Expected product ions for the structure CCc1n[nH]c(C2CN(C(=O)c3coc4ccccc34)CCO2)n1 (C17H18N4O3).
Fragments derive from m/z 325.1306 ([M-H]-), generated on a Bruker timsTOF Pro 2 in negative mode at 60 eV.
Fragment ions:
117.0345 Th / 100 = C8H5O-
95.0492 Th / 13
110.0724 Th / 10 = C5H8N3-
133.0297 Th / 6
184.0400 Th / 4 = C11H6NO2-
135.0671 Th / 3 = C6H7N4-
122.0707 Th / 2 = C6H8N3-
134.0602 Th / 2 = C8H8NO-
158.0606 Th / 2 = C10H8NO-
Collision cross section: 179.3
